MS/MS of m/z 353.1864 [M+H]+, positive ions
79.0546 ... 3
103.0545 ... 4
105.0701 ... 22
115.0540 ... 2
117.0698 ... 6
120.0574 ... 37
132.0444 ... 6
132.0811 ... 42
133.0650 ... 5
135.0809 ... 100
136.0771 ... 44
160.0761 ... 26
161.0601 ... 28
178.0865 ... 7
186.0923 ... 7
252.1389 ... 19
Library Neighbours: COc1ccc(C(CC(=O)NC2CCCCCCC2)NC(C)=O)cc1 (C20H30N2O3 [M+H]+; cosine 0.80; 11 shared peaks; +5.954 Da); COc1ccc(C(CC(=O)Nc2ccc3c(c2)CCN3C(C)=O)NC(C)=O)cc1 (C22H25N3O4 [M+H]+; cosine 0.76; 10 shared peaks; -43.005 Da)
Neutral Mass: 352.1787
Formula: C21H24N2O3
Precursor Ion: C21H25N2O3+
Groups: amide, methoxy, benzene ring
Smiles: COc1ccc(C(CC(=O)Nc2ccc3c(c2)CCC3)NC(C)=O)cc1
Instrument: Bruker timsTOF Pro 2
Collision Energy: 40 eV
Ccs: 196.8
